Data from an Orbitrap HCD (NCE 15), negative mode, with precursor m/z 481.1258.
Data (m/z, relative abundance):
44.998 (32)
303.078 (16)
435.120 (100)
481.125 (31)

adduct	[M+HCOO]-
neutral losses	CH2O2 (formic acid from the adduct) to 435.120
formula	C22H25ClO7
rdbe	10
class	Benzene and substituted derivatives / Diphenylmethanes
smiles	c1cc(Cc2cc(C34OCC(CO)(O3)C(O)C(O)C4O)ccc2Cl)ccc1OCC
name	Ertugliflozin
